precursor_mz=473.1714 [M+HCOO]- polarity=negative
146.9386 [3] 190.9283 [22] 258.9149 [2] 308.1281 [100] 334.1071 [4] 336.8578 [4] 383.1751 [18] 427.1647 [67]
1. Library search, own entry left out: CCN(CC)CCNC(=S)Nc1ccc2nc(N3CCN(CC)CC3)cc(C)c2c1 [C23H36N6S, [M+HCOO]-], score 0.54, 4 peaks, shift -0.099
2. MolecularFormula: C26H24N2O4
3. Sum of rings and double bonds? 16
4. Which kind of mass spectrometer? Orbitrap ID-X
5. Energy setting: 20% (normalized)
